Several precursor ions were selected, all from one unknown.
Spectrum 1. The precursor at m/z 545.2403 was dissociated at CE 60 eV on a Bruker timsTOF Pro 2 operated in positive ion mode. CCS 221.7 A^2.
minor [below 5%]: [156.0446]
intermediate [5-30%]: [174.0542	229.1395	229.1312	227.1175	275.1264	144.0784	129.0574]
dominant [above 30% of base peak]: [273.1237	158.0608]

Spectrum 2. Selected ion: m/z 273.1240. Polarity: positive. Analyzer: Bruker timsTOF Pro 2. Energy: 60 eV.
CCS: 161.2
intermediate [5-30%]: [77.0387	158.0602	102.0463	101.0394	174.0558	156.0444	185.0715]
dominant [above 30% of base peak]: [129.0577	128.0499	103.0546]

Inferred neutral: 272.1165 from 545.2403 as [2M+H]+; 272.1167 from 273.1240 as [M+H]+
formula	C15H16N2O3
fragments	from the [M+H]+ precursor, 158.0602 C10H8NO+; 156.0444 C10H6NO+; 129.0577 C9H7N+; 128.0499 C9H6N+; 77.0387 C6H5+
smiles	CCCN(CC(=O)O)C(=O)c1cccc2ccncc12
